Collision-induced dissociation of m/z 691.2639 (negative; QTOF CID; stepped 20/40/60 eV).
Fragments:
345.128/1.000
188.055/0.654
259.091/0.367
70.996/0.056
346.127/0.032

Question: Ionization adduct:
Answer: [2M-H]-
Question: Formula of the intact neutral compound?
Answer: C18H22N2O3S
Question: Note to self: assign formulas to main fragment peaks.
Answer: 259.091 C14H15N2OS-; 188.055 C11H10NS-
Question: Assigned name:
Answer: 3-[1-(2-benzyl-4-methyl-1,3-thiazol-5-yl)-N-ethylformamido]-2-methylpropanoic acid
Question: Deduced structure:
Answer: CCN(CC(C)C(=O)O)C(=O)c1sc(Cc2ccccc2)nc1C
